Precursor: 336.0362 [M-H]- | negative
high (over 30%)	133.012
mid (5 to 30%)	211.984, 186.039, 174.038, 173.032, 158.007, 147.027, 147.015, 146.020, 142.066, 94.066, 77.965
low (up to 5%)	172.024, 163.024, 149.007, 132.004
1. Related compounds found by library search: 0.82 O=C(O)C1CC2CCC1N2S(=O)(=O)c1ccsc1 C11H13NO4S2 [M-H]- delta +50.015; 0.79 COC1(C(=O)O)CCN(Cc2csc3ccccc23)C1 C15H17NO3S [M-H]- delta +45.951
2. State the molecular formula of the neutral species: C15H15NO4S2
3. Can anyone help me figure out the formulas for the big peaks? 211.984 C8H6NO2S2-, 133.012 C8H5S-, 94.066 C6H8N-, 77.965 NO2S-
4. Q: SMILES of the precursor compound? O=C(O)C1CC2CCC1N2S(=O)(=O)c1csc2ccccc12
5. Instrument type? Bruker timsTOF Pro 2
6. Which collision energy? 60 eV
7. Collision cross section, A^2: 183.6
